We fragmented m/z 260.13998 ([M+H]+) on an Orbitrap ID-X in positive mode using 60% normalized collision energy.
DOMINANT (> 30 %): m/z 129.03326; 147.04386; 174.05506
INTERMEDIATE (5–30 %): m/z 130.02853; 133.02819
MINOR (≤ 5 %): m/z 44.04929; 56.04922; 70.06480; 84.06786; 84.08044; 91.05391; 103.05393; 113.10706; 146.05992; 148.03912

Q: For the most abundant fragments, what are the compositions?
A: 174.05506 C10H8NO2+, 130.02853 C8H4NO+, 129.03326 C9H5O+
Q: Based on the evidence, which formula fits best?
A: C14H17N3O2
Q: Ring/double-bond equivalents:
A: 8
Q: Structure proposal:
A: O=C1c2ccccc2C(=O)N1CCN1CCNCC1
